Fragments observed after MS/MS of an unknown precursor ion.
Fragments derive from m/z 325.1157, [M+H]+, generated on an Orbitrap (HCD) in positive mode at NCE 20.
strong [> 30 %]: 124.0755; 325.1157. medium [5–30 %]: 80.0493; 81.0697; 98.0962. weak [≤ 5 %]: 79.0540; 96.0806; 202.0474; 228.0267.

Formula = C16H15F3N2O2
Smiles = O=C(c1cc2ccc(OC(F)(F)F)cc2[nH]1)N1CC2CCC1C2
